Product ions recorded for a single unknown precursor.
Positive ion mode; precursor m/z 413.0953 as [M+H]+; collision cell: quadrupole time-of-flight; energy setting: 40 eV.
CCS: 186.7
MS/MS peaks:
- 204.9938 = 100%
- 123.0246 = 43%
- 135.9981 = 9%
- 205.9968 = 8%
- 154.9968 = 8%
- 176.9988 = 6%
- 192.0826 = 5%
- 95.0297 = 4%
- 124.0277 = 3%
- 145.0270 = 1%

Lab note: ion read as [M+H]+, so M = 413.0953 - 1.0073 = 412.0880 Da.
Of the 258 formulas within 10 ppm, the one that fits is C19H16F4N2O2S (+2.8 ppm, RDBE 11).
With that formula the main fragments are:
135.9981 C7H4OS+, loss of C12H13F4N2O
123.0246 C7H4FO+, loss of C12H13F3N2OS
95.0297 C6H4F+, loss of C13H13F3N2O2S
Rough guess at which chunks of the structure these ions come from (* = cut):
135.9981 *Sc1ccccc1C(*)=O
123.0246 *C(=O)c1ccccc1F
95.0297 *c1ccccc1F
Pretty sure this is 1-(2-fluorobenzoyl)-4-{2-[(trifluoromethyl)sulfanyl]benzoyl}piperazine, C19H16F4N2O2S, SMILES O=C(c1ccccc1F)N1CCN(C(=O)c2ccccc2SC(F)(F)F)CC1.
